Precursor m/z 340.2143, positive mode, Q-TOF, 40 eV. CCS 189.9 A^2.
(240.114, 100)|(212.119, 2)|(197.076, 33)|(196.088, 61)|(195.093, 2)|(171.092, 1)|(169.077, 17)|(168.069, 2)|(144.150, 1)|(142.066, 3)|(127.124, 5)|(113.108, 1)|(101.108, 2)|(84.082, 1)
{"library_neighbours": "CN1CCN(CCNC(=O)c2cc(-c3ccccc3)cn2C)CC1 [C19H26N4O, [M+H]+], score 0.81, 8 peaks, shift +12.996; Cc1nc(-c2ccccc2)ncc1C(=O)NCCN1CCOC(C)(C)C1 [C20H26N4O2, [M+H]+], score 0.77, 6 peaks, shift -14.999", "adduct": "[M+H]+", "candidate_formulas": "C15H33NO5S (-2.7 ppm), C19H25N5O (+3.3 ppm), C14H31FN3O3P (-5.0 ppm), C11H29N7O3S (+5.2 ppm), C17H35Cl2NO (-7.5 ppm); 20 CHNOPSFCl formulas within 10 ppm", "formula": "C19H25N5O", "precursor_ion": "C19H26N5O+", "smiles": "CN1CCN(CCNC(=O)c2ccnc(-c3ccccc3)c2N)CC1", "name": "3-amino-N-[2-(4-methylpiperazin-1-yl)ethyl]-2-phenylpyridine-4-carboxamide"}
